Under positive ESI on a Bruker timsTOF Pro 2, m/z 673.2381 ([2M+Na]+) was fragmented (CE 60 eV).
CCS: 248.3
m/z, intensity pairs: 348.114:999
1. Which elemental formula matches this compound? C15H17F2N3O3
